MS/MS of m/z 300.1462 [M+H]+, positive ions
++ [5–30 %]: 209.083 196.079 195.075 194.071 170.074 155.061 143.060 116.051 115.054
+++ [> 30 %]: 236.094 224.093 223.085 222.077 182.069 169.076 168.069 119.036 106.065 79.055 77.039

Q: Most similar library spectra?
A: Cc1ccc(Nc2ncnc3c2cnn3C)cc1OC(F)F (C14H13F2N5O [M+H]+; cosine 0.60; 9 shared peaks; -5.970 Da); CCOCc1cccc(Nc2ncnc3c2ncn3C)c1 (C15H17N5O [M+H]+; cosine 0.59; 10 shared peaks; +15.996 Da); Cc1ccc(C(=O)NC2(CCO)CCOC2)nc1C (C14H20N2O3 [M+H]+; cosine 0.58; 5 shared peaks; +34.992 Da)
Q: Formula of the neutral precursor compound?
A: C15H17N5O2
Q: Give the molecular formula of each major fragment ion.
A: 106.065 C7H8N+; 79.055 C6H7+; 77.039 C6H5+
Q: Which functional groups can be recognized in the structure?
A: alcohol, methoxy, aniline nitrogen, benzene ring, pyrazole, pyrimidine
Q: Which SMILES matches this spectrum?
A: COCc1cccc(Nc2ncnc3c2cnn3CCO)c1
Q: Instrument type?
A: Bruker timsTOF Pro 2
Q: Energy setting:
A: 60 eV
Q: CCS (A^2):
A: 174.3
